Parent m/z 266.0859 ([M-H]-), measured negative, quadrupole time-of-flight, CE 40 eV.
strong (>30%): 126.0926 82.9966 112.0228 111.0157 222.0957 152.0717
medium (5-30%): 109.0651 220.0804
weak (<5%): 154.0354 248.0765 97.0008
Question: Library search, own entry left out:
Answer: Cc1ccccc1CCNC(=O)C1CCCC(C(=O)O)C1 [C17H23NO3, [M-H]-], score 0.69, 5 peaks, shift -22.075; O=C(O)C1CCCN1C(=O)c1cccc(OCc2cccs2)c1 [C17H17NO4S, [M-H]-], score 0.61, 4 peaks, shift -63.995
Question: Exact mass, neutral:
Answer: 267.0929
Question: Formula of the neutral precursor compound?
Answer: C13H17NO3S
Question: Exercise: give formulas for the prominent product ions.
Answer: 222.0957 C12H16NOS-, 126.0926 C7H12NO-, 112.0228 C5H6NS-, 111.0157 C5H5NS-, 82.9966 C4H3S-
Question: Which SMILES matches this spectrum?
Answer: O=C(O)C1CCCC(C(=O)NCc2ccsc2)C1
